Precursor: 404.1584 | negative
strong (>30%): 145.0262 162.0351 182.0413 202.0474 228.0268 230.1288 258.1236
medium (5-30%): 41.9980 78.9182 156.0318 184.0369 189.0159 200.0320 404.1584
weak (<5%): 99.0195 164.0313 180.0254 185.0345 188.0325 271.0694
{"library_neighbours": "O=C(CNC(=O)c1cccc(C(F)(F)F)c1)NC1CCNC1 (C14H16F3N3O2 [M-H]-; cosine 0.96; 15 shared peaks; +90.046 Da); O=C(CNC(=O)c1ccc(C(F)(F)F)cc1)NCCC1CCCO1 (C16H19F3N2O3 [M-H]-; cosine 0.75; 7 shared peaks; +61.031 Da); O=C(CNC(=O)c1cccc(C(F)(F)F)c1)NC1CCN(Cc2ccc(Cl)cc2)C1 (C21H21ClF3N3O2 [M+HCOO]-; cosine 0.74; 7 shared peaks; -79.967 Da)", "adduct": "[M-H]-", "formula": "C21H22F3N3O2", "smiles": "O=C(CNC(=O)c1cccc(C(F)(F)F)c1)NC1CCN(Cc2ccccc2)C1", "instrument": "Orbitrap ID-X", "collision_energy": "NCE 45"}
